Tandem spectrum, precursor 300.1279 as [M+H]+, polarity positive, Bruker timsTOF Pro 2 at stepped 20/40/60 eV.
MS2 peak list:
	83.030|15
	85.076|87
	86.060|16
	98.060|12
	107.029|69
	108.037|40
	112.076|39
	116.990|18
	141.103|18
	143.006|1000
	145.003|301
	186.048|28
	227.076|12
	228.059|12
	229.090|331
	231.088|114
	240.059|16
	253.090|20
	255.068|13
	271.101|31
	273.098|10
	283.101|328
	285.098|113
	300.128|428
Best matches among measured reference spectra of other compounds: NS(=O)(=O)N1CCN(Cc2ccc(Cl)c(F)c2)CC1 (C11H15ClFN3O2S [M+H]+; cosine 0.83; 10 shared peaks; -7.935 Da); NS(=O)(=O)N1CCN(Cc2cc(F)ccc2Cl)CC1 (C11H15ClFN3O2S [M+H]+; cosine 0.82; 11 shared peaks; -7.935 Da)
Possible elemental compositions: C11H22FNO5S (+1.2 ppm), C14H19ClFN3O (+1.9 ppm), C12H24ClFNO2P (-3.7 ppm), C17H18ClN3 (+5.7 ppm), C11H25NO4S2 (-6.3 ppm); 30 CHNOPSFCl formulas within 10 ppm
Molecular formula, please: C14H19ClFN3O
Output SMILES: c1(Cl)cccc(F)c1CN1CCN(C(=O)CCN)CC1
